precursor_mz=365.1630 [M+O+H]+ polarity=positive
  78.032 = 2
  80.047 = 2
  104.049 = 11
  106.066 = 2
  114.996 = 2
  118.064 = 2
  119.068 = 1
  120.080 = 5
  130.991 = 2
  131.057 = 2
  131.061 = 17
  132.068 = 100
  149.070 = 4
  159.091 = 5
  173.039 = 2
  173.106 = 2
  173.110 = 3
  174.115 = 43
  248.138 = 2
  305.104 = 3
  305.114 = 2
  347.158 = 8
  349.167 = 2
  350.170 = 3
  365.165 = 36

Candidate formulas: C12H24F4N4OS (+0.3 ppm), C12H25ClN8S (-1.0 ppm), C17H24N4O2S (-3.4 ppm); 57 CHNOPSFCl formulas within 10 ppm
Elemental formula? C17H24N4O2S
Which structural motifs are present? tertiary amine, aniline nitrogen, sulfonamide, benzene ring, imidazole
Tentative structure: CC(C)N1Cc2cccc(NS(=O)(=O)c3cn(C(C)C)cn3)c2C1
Which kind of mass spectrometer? Bruker timsTOF Pro 2
CE: 20/40/60 eV combined
Collision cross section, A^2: 179.1
